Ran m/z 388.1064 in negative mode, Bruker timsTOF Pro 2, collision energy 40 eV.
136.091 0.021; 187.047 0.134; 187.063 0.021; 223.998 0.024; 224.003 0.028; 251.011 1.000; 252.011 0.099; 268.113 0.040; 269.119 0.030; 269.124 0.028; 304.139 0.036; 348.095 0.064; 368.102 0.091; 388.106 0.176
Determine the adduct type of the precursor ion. [M-H]-
Based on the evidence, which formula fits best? C15H18F3N5O2S
Report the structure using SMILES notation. NS(=O)(=O)c1ccc(NCc2nnc3n2CCCCC3)c(C(F)(F)F)c1
